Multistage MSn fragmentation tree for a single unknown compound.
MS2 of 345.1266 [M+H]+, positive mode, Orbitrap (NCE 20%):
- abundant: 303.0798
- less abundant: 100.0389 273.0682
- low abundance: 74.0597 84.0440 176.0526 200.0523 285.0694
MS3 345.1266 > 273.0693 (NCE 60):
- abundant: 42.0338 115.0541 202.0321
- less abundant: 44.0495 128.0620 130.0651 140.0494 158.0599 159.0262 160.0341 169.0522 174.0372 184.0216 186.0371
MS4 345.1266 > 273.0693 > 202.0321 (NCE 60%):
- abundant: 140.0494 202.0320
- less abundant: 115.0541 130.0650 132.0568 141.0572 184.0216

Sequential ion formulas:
C18H21N2O3S+ -(C4H8O)-> C14H13N2O2S+ -(C3H5NO)-> C11H8NOS+
{"formula": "C18H20N2O3S", "smiles": "CC(C)OCC1C(=O)N(c2cccc(-c3cccs3)c2)C(=O)N1C"}
